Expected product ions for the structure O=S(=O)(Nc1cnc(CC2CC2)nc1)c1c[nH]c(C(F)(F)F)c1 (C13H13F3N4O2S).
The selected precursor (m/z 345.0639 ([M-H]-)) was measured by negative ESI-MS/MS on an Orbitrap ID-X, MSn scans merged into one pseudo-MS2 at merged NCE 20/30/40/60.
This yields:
345.0642:24[C13H12F3N4O2S-] 281.1019:28 261.0957:98 220.0566:30 196.9766:8[C5H2F3NO2S-] 153.0270:10 149.0094:11 134.0223:100[C5H3F3N-] 133.0145:76 68.9957:24[CF3-] 64.0192:56[C4H2N-] 63.0114:14[C4HN-]
